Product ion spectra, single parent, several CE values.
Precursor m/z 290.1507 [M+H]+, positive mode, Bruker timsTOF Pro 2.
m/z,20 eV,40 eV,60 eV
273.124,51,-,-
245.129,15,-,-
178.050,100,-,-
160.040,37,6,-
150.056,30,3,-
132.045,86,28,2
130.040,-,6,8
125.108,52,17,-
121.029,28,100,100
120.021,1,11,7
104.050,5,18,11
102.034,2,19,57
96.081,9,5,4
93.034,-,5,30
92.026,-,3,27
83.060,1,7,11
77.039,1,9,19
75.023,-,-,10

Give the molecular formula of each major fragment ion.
273.124 C15H17N2O3+, 245.129 C14H17N2O2+, 160.040 C9H6NO2+, 150.056 C8H8NO2+, 132.045 C8H6NO+, 125.108 C7H13N2+, 121.029 C7H5O2+, 104.050 C7H6N+
Deduce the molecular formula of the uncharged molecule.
C15H19N3O3
In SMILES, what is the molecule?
CC(C)CCc1noc(COc2ccccc2C(N)=O)n1
